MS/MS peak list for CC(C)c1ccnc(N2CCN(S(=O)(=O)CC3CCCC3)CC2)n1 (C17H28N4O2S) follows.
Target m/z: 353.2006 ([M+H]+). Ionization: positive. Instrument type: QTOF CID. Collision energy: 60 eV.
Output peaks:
80.050|2.8,81.058|3.1,94.066|2.7,96.082|9.3,121.064|4.5
121.077|3.7,122.072|12.0,123.080|27.3,134.072|4.5,135.079|3.0
136.087|9.5,138.103|100.0,148.087|10.5,149.095|21.3,150.103|17.5
162.103|9.8,164.119|50.1,176.119|7.1
